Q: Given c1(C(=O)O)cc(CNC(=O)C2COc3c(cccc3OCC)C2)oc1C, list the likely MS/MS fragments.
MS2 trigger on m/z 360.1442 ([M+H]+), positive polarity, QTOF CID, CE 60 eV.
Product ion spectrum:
M/Z  Abund  Ion
79.020  0.51  C5H3O+
93.034  0.30  C6H5O+
93.071  0.16  C7H9+
121.030  1.00  C7H5O2+
123.045  0.34  C7H7O2+
139.040  0.25  C7H7O3+
139.043  0.20
227.119  0.02
Ion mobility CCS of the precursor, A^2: 177.6
